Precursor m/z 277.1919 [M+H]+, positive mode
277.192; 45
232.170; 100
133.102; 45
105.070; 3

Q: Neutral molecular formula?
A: C16H24N2O2
Q: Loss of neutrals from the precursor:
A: CH3NO (formamide (or NH3 + CO)) to 232.170
Q: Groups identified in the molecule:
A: amide, tertiary amine, benzene ring, morpholine
Q: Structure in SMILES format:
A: c1(CC)ccc(CCN2CCOC(C)C2C(N)=O)cc1
Q: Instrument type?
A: Bruker timsTOF Pro 2
Q: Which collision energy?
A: 20 eV
Q: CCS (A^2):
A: 164.4
